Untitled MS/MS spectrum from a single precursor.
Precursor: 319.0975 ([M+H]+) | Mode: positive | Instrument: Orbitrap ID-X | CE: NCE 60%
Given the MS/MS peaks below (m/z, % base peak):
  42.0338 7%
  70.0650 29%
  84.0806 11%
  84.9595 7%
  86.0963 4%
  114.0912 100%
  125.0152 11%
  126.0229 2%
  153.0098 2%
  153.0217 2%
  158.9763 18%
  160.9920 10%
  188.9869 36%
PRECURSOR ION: C14H21Cl2N2O2+
FRAGMENTS: 188.9869 C8H7Cl2O+; 158.9763 C7H5Cl2+; 125.0152 C7H6Cl+; 114.0912 C6H12NO+; 70.0650 C4H8N+
DIAGNOSTIC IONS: 125.0152 = chlorobenzyl
FORMULA: C14H20Cl2N2O2
RDBE: 5
GROUPS: methoxy; secondary amine; tertiary amine; benzene ring; morpholine; aryl chloride
SMILES: COc1c(Cl)cc(Cl)cc1CNCCN1CCOCC1
